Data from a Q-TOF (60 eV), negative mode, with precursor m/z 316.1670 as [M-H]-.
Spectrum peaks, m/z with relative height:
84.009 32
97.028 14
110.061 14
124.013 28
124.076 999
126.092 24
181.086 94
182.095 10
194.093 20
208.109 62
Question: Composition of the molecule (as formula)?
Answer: C17H23N3O3
Question: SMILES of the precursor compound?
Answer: CC(C)(C)c1cc(NC(=O)NC(CO)Cc2ccccc2)no1
